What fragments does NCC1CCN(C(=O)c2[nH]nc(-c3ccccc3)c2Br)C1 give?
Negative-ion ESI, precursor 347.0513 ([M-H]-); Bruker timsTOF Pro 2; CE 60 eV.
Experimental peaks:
major: 78.9193 [Br-]
moderate: 116.9221,117.9299
minor: 143.0614 [C9H7N2-],220.9732 [C9H6BrN2-],316.0096 [C14H11BrN3O-],347.0499 [C15H16BrN4O-]
CCS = 176.8
